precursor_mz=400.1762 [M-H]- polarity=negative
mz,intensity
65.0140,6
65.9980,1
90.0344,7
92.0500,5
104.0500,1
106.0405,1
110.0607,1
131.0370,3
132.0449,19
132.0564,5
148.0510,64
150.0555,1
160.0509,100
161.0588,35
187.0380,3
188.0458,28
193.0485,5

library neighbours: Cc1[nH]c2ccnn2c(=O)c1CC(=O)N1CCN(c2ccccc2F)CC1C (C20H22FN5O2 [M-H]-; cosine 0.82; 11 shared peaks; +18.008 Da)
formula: C23H23N5O2
fragments: 161.0588 C8H7N3O-, 160.0509 C8H6N3O-, 148.0510 C7H6N3O-
smiles: CC(c1ccccn1)N(Cc1ccccc1)C(=O)Cc1c(C)nc2cc[nH]n2c1=O
instrument: Orbitrap ID-X
collision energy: NCE 60%
